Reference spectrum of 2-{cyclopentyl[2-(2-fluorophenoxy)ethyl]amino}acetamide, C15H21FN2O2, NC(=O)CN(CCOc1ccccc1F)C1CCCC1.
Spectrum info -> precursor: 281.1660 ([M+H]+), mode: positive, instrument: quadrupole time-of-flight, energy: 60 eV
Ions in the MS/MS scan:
75.0229:17[C6H3+] 83.0294:25[C5H4F+] 91.0545:92[C7H7+] 95.0296:73[C6H4F+] 101.0391:12[C8H5+] 109.0453:100[C7H6F+] 111.0243:15[C6H4FO+] 111.0614:31[C7H8F+] 119.0494:8[C8H7O+] 121.0455:9[C8H6F+] 139.0558:44[C8H8FO+] 168.0817:12[C9H11FNO+]
Collision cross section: 163.9
